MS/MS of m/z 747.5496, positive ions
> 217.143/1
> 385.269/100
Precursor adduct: [2M+Na]+. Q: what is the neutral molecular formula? C19H34N6O. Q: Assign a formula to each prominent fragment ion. 385.269 C19H34N6NaO+. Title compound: 4-[(1-methyl-1H-imidazol-2-yl)methyl]-N-[1-(propan-2-yl)piperidin-4-yl]-1,4-diazepane-1-carboxamide. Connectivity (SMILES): CC(C)N1CCC(NC(=O)N2CCCN(Cc3nccn3C)CC2)CC1. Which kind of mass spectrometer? Bruker timsTOF Pro 2. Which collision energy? 40 eV. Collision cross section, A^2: 275.4.
